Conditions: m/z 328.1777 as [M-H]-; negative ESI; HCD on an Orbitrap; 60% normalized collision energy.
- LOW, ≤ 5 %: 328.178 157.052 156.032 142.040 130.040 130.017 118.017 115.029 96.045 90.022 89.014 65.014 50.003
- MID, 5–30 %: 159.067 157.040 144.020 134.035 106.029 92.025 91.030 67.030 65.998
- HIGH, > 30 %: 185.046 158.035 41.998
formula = C17H23N5O2
smiles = COCC1(C)CCN(C(=O)Nc2ccc(-n3cccn3)nc2)CC1
